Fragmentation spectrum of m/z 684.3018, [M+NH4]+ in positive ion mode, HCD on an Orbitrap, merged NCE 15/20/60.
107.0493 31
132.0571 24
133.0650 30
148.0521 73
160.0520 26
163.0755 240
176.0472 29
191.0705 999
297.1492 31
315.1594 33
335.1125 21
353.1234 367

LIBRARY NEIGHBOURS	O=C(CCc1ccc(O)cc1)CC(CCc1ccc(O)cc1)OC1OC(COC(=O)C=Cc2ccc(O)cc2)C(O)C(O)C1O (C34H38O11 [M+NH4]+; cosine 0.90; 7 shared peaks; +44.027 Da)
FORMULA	C36H42O12
CLASS	Diarylheptanoids / Linear diarylheptanoids
GROUPS	ester, ketone, phenol, alcohol, methoxy, glycoside, benzene ring
SMILES	COc1ccc(C=CC(=O)OCC2OC(OC(CCc3ccc(O)cc3)CC(=O)CCc3ccc(O)cc3)C(O)C(O)C2O)cc1OC
